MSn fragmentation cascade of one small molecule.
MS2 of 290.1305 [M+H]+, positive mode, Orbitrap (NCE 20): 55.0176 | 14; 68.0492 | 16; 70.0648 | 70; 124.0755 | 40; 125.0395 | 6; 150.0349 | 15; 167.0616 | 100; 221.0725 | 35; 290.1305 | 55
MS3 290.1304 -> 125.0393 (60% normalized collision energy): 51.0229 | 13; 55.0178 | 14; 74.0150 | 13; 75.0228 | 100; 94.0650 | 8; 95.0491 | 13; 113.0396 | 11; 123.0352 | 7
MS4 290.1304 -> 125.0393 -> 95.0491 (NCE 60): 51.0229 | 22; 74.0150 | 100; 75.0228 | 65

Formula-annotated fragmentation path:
C15H17FN3O2+ -(C8H11N3O)-> C7H6FO+
Formula: C15H16FN3O2. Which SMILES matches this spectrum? c1(OCc2noc(C3CC34CCNC4)n2)ccc(F)cc1.
